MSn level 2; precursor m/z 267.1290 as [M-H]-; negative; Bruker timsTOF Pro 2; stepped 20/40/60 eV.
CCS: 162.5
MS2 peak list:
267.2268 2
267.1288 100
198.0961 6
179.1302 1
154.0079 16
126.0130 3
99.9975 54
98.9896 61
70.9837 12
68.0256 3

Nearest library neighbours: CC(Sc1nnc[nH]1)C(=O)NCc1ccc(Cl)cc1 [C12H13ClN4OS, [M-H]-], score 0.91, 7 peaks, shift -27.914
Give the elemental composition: C12H20N4OS
Substructure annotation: amide, thioether
Translate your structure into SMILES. CC(Sc1nnc[nH]1)C(=O)NC1CCCCCC1
